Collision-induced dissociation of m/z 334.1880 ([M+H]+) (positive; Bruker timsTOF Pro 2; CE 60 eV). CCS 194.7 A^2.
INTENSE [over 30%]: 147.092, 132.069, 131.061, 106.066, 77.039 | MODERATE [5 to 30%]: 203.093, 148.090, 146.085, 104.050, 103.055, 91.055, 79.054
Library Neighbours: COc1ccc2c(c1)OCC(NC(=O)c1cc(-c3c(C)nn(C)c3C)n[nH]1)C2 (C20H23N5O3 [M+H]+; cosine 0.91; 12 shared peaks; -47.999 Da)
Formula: C16H23N5O3
Smiles: Cc1nn(C)c(C)c1-c1cc(C(=O)NCCC(=O)OC(C)C)[nH]n1
